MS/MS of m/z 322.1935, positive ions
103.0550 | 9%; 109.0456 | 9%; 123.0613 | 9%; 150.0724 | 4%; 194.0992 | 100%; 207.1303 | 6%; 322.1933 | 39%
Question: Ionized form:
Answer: [M+H]+
Question: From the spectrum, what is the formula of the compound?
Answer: C17H24FN3O2
Question: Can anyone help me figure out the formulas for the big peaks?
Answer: 207.1303 C12H16FN2+; 194.0992 C11H13FNO+; 109.0456 C7H6F+
Question: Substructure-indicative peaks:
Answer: 109.0456 = fluorobenzyl
Question: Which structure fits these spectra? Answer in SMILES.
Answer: NC1CCCN(C(=O)C(c2ccccc2F)N2CCOCC2)C1
Question: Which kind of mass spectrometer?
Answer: Bruker timsTOF Pro 2
Question: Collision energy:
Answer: stepped 20/40/60 eV
Question: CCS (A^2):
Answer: 172.0
